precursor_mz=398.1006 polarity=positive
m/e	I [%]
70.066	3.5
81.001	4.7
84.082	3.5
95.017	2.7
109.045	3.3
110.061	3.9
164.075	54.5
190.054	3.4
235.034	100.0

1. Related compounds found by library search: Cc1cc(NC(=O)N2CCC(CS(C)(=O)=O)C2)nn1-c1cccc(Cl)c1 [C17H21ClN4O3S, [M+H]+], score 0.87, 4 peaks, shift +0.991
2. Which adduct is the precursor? [M+H]+
3. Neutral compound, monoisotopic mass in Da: 397.0930
4. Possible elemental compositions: C17H20FN3O3S2 (+0.8 ppm), C25H16FNOS (-0.9 ppm), C19H15F4NO4 (-1.0 ppm); 176 CHNOPSFCl formulas within 10 ppm
5. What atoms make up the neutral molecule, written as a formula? C17H20FN3O3S2
6. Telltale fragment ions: 109.045 = fluorobenzyl; 70.066 = pyrrolinium (proline/pyrrolidine immonium)
7. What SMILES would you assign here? Fc1ccc(Cc2cnc(NC(=O)N3CCCC3CS(C)(=O)=O)s2)cc1
8. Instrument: Bruker timsTOF Pro 2
9. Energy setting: 40 eV
10. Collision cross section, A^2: 191.7
